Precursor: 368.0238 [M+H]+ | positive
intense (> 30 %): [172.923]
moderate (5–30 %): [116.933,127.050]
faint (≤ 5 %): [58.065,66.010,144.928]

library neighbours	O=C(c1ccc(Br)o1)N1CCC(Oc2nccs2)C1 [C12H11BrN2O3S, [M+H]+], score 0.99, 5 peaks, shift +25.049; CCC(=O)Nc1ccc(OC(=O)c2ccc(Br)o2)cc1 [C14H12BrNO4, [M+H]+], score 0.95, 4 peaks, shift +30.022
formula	C14H14BrN3O4
fragments	172.923 C5H2BrO2+; 127.050 C5H7N2O2+; 116.933 C3H2Br+
smiles	COc1nccnc1OC1CCN(C(=O)c2ccc(Br)o2)C1
instrument	Orbitrap ID-X
collision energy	NCE 60
